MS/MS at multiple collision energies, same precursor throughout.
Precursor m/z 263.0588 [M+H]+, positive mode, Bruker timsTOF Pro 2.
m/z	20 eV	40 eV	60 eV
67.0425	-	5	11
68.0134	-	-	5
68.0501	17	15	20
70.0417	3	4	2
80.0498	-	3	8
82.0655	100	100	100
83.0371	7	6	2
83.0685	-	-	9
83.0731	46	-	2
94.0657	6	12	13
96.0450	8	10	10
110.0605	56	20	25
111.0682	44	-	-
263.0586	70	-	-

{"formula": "C13H11ClN2O2", "smiles": "Cc1noc(C)c1COc1ccc(C#N)cc1Cl", "name": "3-chloro-4-[(3,5-dimethyl-1,2-oxazol-4-yl)methoxy]benzonitrile"}
